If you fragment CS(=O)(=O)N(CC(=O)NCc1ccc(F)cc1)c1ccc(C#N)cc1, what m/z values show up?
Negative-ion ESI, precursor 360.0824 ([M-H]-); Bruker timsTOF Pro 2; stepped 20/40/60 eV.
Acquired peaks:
Peak m/z         INTENSITY [%]
---------------------------------
280.091          100.0
116.050          98.2
282.105          70.3
78.985           65.3
102.035          50.8
225.084          42.6
265.079          35.9
78.973           27.9
242.029          23.5
93.996           21.6
117.047          20.4
63.963           15.6
Collision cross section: 186.8
